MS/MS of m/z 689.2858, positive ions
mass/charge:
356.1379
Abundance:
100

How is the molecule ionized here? [2M+Na]+
From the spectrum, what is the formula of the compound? C20H19N3O2
Which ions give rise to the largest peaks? 356.1379 C20H19N3NaO2+
Index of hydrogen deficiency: 13
Instrument: Bruker timsTOF Pro 2
Collision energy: 20/40/60 eV combined
CCS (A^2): 251.7
